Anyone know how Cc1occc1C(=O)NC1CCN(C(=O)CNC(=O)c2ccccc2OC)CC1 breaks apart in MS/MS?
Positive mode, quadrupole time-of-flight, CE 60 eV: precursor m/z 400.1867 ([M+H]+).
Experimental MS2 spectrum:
tall, above 30% of base peak | 135.045
medium, 5-30% | 109.029 77.039
short, below 5% | 92.026 84.081 79.055
